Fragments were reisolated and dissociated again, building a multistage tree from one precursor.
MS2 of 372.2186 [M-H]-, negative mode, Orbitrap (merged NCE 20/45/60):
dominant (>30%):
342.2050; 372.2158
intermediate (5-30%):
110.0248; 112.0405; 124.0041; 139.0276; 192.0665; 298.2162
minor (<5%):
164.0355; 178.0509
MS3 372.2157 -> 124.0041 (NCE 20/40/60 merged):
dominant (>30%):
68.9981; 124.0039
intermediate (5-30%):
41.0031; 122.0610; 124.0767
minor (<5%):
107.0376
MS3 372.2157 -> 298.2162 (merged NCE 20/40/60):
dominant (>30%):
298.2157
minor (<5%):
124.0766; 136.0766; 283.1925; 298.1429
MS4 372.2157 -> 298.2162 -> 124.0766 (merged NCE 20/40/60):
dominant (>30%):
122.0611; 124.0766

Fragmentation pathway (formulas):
C22H30NO4- -(C17H28O)-> C5H2NO3-
C22H30NO4- -(C2H2O3)-> C20H28NO- -(C13H18)-> C7H10NO-
What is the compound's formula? C22H31NO4. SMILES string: CC=CC1C=CC2CC(C)CCC2C1(C)C(O)=C1C(=O)C(CO)N(C)C1=O. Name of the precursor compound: Equisetin. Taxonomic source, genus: Gibberella.
